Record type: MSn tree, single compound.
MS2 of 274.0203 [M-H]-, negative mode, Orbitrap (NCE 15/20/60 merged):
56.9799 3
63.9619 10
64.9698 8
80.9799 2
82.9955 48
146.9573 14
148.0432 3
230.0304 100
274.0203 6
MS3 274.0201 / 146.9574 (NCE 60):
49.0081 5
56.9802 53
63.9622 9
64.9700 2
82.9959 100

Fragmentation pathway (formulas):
C10H12NO4S2-, minus C6H9NO2 gives C4H3O2S2-
FORMULA	C10H13NO4S2
SMILES	O=C(O)c1cc(S(=O)(=O)N2CCCCC2)cs1
